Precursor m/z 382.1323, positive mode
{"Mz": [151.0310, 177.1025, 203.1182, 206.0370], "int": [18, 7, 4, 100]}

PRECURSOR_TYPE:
[M+H]+
Candidate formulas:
C21H20ClN3O2 (+1.6 ppm), C19H25ClNO3P (-2.7 ppm), C12H26Cl2FN3O5 (+4.4 ppm); 57 CHNOPSFCl formulas within 5 ppm
Identify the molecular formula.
C21H20ClN3O2
Which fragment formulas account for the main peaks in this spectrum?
206.0370 C11H9ClNO+, 203.1182 C12H15N2O+, 177.1025 C10H13N2O+
Contained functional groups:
lactam, aniline nitrogen, benzene ring, aryl chloride
Annotation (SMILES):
CC(Nc1ccc2c(c1)CCCC(=O)N2)c1ncc(-c2ccc(Cl)cc2)o1
Instrument:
Orbitrap ID-X
Which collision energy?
NCE 30
